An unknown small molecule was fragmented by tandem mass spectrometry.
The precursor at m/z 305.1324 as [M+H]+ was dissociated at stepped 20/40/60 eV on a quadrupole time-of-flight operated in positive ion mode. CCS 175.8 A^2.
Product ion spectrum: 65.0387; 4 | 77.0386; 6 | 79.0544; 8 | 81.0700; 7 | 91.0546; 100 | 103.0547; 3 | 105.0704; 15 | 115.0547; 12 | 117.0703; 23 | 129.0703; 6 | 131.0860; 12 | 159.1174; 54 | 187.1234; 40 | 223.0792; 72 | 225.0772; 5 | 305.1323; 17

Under [M+H]+, neutral M equals 305.1324 - 1.0073 = 304.1251 Da.
Of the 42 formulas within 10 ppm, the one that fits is C16H20N2O2S (+1.9 ppm, RDBE 8).
Can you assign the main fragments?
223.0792 C12H15O2S+, loss of C4H6N2
159.1174 C12H15+, loss of C4H6N2O2S
131.0860 C10H11+, loss of C6H10N2O2S
117.0703 C9H9+, loss of C7H12N2O2S
115.0547 C9H7+, loss of C7H14N2O2S
105.0704 C8H9+, loss of C8H12N2O2S
91.0546 C7H7+, loss of C9H14N2O2S; benzyl/tropylium
81.0700 C6H9+, loss of C10H12N2O2S
79.0544 C6H7+, loss of C10H14N2O2S
The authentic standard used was 1-[(4-cyclohexylphenyl)sulfonyl]-3-methylpyrazole, C16H20N2O2S, SMILES Cc1ccn(S(=O)(=O)c2ccc(C3CCCCC3)cc2)n1.
